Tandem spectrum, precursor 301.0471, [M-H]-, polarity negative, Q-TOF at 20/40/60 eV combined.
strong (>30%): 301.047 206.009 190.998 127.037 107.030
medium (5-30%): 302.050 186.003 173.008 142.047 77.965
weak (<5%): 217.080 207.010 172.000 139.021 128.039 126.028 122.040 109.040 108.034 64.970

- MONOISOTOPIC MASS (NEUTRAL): 302.0537
- Which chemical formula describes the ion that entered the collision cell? C12H11F2N2O3S-
- What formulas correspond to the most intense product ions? 206.009 C7H6F2NO2S-; 190.998 C7H5F2O2S-; 127.037 C7H5F2-; 107.030 C7H4F-; 77.965 NO2S-
- Propose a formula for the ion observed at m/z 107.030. C7H4F-
- Determine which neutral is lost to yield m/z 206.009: C5H5NO
- Neutral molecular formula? C12H12F2N2O3S
- DBE: 7
- Structural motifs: sulfonamide; benzene ring; aryl fluoride
- Translate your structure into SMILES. Cc1cc(CNS(=O)(=O)c2cc(F)c(C)cc2F)on1
